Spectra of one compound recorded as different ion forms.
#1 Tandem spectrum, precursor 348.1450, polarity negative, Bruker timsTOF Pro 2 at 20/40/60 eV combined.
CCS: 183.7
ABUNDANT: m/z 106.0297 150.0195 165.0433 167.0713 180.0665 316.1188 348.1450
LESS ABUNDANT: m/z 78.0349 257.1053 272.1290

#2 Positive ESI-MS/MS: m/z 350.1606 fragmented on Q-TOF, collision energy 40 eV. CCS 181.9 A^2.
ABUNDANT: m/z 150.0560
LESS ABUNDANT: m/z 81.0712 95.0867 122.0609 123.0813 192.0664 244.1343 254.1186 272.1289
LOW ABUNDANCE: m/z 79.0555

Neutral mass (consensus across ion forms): 349.1523 from 348.1450 as [M-H]-, 349.1533 from 350.1606 as [M+H]+
Deduce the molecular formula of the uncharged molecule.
C18H23NO6
Which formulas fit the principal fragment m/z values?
from the [M+H]+ precursor, 272.1289 C16H18NO3+; 150.0560 C8H8NO2+; 122.0609 C7H8NO+; 95.0867 C7H11+; 81.0712 C6H9+
Identify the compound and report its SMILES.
COC(=O)c1cc(OC)ccc1NC(=O)CC1(C(=O)O)CCCCC1
